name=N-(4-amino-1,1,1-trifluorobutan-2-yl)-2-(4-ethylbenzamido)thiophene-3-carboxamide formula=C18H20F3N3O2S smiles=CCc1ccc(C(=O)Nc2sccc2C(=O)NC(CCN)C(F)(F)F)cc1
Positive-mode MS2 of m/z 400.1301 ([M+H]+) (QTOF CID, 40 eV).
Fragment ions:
m/z (Th)	Relative	label
133.0653	100	C9H9O+
126.0013	26	C5H4NOS+
258.0589	8	C14H12NO2S+
105.0706	8
126.0531	5	C4H7F3N+
103.0551	2
79.0548	2	C6H7+
